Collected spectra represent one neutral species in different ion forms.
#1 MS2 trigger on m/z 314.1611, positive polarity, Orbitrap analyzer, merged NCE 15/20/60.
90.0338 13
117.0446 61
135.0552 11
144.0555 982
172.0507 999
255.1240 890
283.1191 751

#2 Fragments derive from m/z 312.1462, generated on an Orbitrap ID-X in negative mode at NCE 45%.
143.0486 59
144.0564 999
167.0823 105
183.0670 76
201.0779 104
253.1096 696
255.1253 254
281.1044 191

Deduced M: 313.1538 from 314.1611 as [M+H]+; 313.1535 from 312.1462 as [M-H]-.
1. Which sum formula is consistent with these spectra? C16H19N5O2
2. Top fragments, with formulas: from the [M-H]- precursor, 281.1044 C15H13N4O2-; 255.1253 C14H15N4O-; 253.1096 C14H13N4O-; 167.0823 C8H11N2O2-; 144.0564 C8H6N3-
3. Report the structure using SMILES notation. CNC(=O)C1CCCCN1C(=O)c1cccc(-c2ncn[nH]2)c1
